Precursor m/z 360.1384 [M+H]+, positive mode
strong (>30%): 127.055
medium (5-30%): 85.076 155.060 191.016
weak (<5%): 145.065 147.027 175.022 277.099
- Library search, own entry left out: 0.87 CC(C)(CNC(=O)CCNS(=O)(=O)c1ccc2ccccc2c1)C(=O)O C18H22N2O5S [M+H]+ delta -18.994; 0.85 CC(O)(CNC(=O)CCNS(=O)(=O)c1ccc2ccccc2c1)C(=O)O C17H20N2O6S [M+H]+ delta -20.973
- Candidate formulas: C11H27ClN5O2PS (-0.1 ppm), C18H21N3O3S (+2.1 ppm), C12H23F2N3O5S (-4.2 ppm), C12H26ClN3O5S (+8.2 ppm); 79 CHNOPSFCl formulas within 10 ppm
- Determine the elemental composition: C18H21N3O3S
- Which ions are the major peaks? 277.099 C14H17N2O2S+, 191.016 C10H7O2S+, 127.055 C10H7+, 85.076 C4H9N2+
- Canonical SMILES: O=C(NC1CC1)N1CCN(S(=O)(=O)c2ccc3ccccc3c2)CC1
- Instrument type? Bruker timsTOF Pro 2
- Which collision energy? 40 eV
- Collision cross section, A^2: 183.2
